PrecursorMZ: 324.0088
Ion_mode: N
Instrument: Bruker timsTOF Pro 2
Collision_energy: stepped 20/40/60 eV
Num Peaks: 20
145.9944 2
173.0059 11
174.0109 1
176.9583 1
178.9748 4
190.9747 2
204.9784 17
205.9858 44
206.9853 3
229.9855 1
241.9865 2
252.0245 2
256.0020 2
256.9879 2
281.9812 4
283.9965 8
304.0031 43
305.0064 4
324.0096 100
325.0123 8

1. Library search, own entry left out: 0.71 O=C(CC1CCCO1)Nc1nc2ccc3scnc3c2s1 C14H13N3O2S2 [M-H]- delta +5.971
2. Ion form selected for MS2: [M-H]-
3. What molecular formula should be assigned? C13H9F2N3OS2
4. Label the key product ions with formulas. 304.0031 C13H7FN3OS2-; 283.9965 C13H6N3OS2-
5. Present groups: amide, benzene ring, thiazole
6. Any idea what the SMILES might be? O=C(Nc1nc2ccc3scnc3c2s1)C1CC(F)(F)C1
